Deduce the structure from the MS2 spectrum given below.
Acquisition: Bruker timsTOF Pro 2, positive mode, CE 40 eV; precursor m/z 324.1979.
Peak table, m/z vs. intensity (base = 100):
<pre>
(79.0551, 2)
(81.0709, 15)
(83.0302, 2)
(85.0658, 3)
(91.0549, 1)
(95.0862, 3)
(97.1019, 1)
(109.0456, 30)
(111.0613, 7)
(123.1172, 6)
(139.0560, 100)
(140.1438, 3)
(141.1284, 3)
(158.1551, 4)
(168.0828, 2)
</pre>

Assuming [M+H]+, what neutral mass results? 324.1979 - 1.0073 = 323.1906 Da.
At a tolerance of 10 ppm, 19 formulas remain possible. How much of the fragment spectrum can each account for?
C18H26FNO3 +2.9 ppm, 94%
C16H23F2N5 -4.7 ppm, 33%
C12H27FN5O2P +6.1 ppm, 22%
m/z 158.1551 cannot arise from C16H23F2N5, but from C18H26FNO3 it is readily C9H20NO+.
Given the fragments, C18H26FNO3 is the most plausible formula (+2.9 ppm; RDBE 6).
Explaining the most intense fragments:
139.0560 C8H8FO+, loss of C10H19NO2
123.1172 C9H15+, loss of C9H12FNO3
111.0613 C7H8F+, loss of C11H19NO3
109.0456 C7H6F+, loss of C11H21NO3; fluorobenzyl
81.0709 C6H9+, loss of C12H18FNO3
Rough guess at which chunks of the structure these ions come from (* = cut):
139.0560 *Cc1cc(F)ccc1OC
111.0613 *Cc1cc(F)ccc1*
109.0456 *Cc1cc(F)ccc1*
Taken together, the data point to COc1ccc(F)cc1CC(=O)NCC1CCCOC1C(C)C (C18H26FNO3).
